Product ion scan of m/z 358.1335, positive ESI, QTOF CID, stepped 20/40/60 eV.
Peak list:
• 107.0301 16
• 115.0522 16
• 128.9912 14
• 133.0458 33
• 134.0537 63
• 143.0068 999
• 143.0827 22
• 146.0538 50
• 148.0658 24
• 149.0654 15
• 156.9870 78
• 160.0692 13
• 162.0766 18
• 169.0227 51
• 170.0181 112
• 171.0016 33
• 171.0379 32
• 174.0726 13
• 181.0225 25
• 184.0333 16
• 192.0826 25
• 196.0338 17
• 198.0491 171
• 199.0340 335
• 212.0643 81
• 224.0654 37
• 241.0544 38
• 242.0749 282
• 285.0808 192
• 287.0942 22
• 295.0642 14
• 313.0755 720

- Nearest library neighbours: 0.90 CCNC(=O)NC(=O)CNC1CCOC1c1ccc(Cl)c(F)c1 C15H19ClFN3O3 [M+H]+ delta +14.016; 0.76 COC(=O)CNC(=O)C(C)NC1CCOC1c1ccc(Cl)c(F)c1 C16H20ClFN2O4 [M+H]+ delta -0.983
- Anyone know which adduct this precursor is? [M+H]+
- Which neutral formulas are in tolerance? C16H21ClFN3O3 (+1.9 ppm), C19H20ClN3O2 (+5.1 ppm), C13H25ClFN3O3S (-7.5 ppm), C12H17F2N9S (-9.4 ppm); 75 CHNOPSFCl formulas within 10 ppm
- State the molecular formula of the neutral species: C16H21ClFN3O3
- What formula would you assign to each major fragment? 313.0755 C14H15ClFN2O3+, 285.0808 C13H15ClFN2O2+, 242.0749 C12H14ClFNO+, 199.0340 C10H9ClFO+, 143.0068 C7H5ClF+
- What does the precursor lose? C2H7N (dimethylamine or ethylamine) to 313.0755
- Moieties: amide; imide; secondary amine; urea; benzene ring; aryl fluoride; aryl chloride
- Give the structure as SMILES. O=C(NC(=O)NCC)C(C)NC1CCOC1c1ccc(Cl)c(F)c1
